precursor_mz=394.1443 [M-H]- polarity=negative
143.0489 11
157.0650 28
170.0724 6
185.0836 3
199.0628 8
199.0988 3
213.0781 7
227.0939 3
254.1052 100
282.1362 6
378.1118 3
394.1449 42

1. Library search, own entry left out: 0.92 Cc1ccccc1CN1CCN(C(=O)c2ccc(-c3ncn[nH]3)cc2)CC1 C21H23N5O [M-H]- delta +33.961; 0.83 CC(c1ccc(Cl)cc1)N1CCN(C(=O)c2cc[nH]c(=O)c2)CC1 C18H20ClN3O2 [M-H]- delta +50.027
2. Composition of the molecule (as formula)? C21H22ClN5O
3. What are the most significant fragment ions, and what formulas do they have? 254.1052 C13H12N5O-, 213.0781 C11H9N4O-, 199.0628 C10H7N4O-, 157.0650 C11H9O-, 143.0489 C10H7O-
4. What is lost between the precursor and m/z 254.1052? C8H9Cl
5. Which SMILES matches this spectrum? CC(c1ccccc1Cl)N1CCN(C(=O)c2ccc(-c3ncn[nH]3)cc2)CC1
6. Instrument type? Bruker timsTOF Pro 2
7. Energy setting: 40 eV
8. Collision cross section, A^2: 210.4
